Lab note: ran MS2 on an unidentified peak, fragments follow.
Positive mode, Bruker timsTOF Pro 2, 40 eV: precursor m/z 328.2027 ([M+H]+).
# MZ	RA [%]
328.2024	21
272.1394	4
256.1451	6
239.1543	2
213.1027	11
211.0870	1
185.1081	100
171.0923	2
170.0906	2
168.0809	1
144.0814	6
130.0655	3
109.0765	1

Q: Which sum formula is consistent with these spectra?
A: C19H25N3O2
Q: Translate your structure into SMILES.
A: Cc1nn(-c2ccccc2)c(C)c1CC(=O)N1CCOCC1(C)C
